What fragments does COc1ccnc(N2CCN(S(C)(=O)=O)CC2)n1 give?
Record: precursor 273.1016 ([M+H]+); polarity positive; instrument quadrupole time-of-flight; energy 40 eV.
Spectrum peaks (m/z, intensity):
109.0401 (11, C5H5N2O+), 110.0477 (7, C5H6N2O+), 126.0667 (100, C5H8N3O+), 138.0668 (15, C6H8N3O+), 139.0738 (8), 152.0828 (37, C7H10N3O+), 164.0826 (9, C8H10N3O+)
